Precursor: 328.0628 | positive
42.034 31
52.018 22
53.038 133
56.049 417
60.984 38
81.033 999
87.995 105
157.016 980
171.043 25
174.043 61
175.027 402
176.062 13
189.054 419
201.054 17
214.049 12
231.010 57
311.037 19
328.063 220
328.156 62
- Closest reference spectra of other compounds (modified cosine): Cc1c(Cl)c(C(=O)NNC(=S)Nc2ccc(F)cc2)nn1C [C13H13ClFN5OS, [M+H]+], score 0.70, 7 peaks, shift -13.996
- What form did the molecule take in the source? [M+H]+
- Neutral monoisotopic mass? 327.0557
- State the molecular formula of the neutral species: C12H14ClN5O2S
- Interpreted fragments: 189.054 C6H10ClN4O+, 174.043 C6H9ClN3O+, 157.016 C6H6ClN2O+, 81.033 C5H5O+, 53.038 C4H5+
- Which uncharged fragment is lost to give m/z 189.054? C6H5NOS
- Propose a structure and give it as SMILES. Cc1c(Cl)c(C(=O)NNC(=S)NCc2ccco2)nn1C
- Which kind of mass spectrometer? Orbitrap ID-X, MSn scans merged into one pseudo-MS2
- Energy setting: NCE 15/20/40/60 merged
